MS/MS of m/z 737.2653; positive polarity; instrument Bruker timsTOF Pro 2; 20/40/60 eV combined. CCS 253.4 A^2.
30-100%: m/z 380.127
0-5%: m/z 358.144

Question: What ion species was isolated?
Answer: [2M+Na]+
Question: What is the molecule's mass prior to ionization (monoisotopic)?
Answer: 357.1376
Question: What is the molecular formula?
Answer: C20H20FNO4
Question: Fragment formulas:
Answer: 380.127 C20H20FNNaO4+
